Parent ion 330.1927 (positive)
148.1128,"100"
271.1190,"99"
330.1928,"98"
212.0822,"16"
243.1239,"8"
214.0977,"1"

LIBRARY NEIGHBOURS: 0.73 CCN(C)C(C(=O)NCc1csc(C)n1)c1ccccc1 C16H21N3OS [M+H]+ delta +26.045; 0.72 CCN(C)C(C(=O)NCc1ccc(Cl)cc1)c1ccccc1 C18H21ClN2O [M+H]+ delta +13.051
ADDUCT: [M+H]+
NEUTRAL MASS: 329.1852
CANDIDATE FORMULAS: C17H23N5O2 (+0.8 ppm), C13H28FNO7 (+1.3 ppm), C9H27N7O4S (+2.7 ppm), C16H28ClN3O2 (-4.8 ppm), C14H27N5O2S (-9.5 ppm); 26 CHNOPSFCl formulas within 10 ppm
FORMULA: C17H23N5O2
FRAGMENTS: 271.1190 C14H15N4O2+, 243.1239 C13H15N4O+, 212.0822 C12H10N3O+, 148.1128 C10H14N+
SMILES: CCN(C)C(C(=O)Nc1cnn(CC(=O)NC)c1)c1ccccc1
INSTRUMENT: Bruker timsTOF Pro 2
COLLISION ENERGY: 20 eV
CCS: 174.3
